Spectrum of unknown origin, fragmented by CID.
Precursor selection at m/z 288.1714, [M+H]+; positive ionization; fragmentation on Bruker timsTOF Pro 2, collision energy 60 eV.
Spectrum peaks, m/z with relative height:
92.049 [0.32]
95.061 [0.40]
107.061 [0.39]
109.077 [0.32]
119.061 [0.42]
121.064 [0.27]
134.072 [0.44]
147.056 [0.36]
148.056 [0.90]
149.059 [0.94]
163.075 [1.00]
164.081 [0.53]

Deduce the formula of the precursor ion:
C16H22N3O2+
Major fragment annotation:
164.081 C8H10N3O+; 134.072 C7H8N3+; 119.061 C7H7N2+
Peak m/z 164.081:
C8H10N3O+
The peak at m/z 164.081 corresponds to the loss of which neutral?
C8H12O
Which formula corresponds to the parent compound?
C16H21N3O2
Anyone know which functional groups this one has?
amide; benzene ring; imidazole
Structure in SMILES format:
Cn1c(=O)[nH]c2ccc(NC(=O)CCC3CCCC3)cc21
